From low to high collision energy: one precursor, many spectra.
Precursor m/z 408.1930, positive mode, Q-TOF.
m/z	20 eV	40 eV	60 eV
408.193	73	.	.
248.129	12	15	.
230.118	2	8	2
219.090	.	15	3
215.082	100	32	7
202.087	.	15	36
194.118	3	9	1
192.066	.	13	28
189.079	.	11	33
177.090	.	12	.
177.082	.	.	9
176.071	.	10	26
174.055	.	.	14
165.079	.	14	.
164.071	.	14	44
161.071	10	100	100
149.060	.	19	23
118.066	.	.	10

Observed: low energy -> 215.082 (C12H11N2O2+) base peak; high energy -> 161.071 (C9H9N2O+) base peak.
In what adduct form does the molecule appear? [M+H]+. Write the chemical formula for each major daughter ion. 248.129 C14H18NO3+, 215.082 C12H11N2O2+, 202.087 C12H12NO2+, 192.066 C10H10NO3+, 189.079 C11H11NO2+, 177.090 C11H13O2+, 176.071 C10H10NO2+, 174.055 C10H8NO2+. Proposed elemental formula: C23H25N3O4. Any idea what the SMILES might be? CCOc1cc2c(cc1NC(=O)CCn1cnc3c(C)cccc3c1=O)OC(C)C2.
